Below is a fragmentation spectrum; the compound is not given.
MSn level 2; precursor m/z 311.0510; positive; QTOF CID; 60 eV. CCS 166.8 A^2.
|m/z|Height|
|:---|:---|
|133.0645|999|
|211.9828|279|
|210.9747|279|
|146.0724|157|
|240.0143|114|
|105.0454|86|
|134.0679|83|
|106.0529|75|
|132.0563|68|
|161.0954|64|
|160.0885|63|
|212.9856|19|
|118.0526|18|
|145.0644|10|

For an [M+H]+ ion, the uncharged species has mass 311.0510 - 1.0073 = 310.0437 Da.
The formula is C12H15BrN4O (+2.6 ppm, RDBE 7).
Candidate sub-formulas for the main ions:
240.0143 C9H11BrN3+, loss of C3H5NO
211.9828 C7H7BrN3+, loss of C5H9NO
160.0885 C9H10N3+, loss of C3H6BrNO
Cleaved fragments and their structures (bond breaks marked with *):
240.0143 *Nc1nc2ccc(Br)cc2n1CC
211.9828 *Nc1nc2ccc(Br)cc2n1*
160.0885 *Nc1nc2ccc(*)cc2n1CC
What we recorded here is N-(6-bromo-1-ethyl-1H-1,3-benzodiazol-2-yl)-2-(methylamino)acetamide, with formula C12H15BrN4O and SMILES CCn1c(NC(=O)CNC)nc2ccc(Br)cc21.
